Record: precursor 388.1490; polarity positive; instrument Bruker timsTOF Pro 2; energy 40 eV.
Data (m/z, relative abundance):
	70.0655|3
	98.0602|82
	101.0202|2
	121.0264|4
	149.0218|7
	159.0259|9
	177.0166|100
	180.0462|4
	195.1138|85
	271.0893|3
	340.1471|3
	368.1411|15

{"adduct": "[M+H]+", "formula": "C17H20F3N3O4", "smiles": "Cc1cc(C(=O)N2CCN(C(=O)C(=O)N3CCCC3)CC2)c(C(F)(F)F)o1", "name": "1-{4-[5-methyl-2-(trifluoromethyl)furan-3-carbonyl]piperazin-1-yl}-2-(pyrrolidin-1-yl)ethane-1,2-dione"}
